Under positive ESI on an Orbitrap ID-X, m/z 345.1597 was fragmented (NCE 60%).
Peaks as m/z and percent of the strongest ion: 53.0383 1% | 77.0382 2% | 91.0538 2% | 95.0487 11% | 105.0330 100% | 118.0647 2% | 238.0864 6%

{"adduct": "[M+H]+", "formula": "C22H20N2O2", "smiles": "CN(C(=O)c1ccccc1)c1ccccc1C(=O)NCc1ccccc1"}
